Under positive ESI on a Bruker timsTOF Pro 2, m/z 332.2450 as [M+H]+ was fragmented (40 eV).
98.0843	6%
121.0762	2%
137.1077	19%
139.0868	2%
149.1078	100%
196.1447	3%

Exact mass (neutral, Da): 331.2372. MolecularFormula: C18H29N5O. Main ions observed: 196.1447 C10H18N3O+, 149.1078 C9H13N2+, 137.1077 C8H13N2+, 98.0843 C5H10N2+. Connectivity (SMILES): Cc1nc2n(c1CN1CCN(C3CCN(C)C3=O)CC1)CCCC2.
